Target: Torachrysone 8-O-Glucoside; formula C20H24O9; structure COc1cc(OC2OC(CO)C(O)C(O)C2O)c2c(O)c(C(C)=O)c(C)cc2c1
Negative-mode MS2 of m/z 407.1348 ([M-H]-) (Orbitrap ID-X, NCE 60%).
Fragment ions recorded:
msms:
- [215.034, 10]
- [230.057, 100]
- [245.081, 40]
